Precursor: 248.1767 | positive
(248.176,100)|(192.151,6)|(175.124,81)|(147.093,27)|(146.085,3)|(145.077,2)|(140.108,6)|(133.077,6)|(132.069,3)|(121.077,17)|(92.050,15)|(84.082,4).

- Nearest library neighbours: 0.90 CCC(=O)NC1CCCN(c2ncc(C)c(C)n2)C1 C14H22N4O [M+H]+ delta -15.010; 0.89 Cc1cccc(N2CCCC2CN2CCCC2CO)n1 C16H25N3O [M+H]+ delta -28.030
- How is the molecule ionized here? [M+H]+
- Provide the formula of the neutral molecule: C14H21N3O
- Precursor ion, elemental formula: C14H22N3O+
- The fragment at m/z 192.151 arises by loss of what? C3H4O
- What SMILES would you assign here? CCC(=O)NC1CCCN(c2cccc(C)n2)C1
- MS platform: Bruker timsTOF Pro 2
- CE: stepped 20/40/60 eV
